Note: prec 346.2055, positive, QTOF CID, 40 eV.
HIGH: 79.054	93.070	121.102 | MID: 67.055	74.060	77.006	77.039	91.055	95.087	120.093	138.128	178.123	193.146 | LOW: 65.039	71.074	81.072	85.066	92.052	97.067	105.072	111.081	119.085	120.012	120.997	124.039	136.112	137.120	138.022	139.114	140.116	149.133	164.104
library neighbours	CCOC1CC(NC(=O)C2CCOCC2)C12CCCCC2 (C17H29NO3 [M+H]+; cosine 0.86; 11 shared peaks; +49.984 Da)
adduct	[M+H]+
candidate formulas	C17H29ClFN3O (-0.3 ppm), C17H31NO4S (+2.4 ppm), C9H28ClN9O3 (-6.2 ppm), C15H30F3NO2S (+9.5 ppm); 26 CHNOPSFCl formulas within 10 ppm
formula	C17H31NO4S
precursor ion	C17H32NO4S+
smiles	CCOC1CC(NC(=O)C(C)S(=O)(=O)C(C)C)C12CCCCC2
name	N-{3-ethoxyspiro[3.5]nonan-1-yl}-2-(propane-2-sulfonyl)propanamide
